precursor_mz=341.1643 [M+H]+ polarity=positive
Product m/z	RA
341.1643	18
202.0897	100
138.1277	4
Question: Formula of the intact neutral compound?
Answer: C15H24N4O3S
Question: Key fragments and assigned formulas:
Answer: 202.0897 C9H16NO2S+
Question: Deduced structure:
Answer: COc1nccnc1N(C)CC1CCN(S(=O)(=O)C2CC2)CC1
Question: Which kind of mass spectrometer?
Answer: Orbitrap ID-X
Question: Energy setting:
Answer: NCE 20
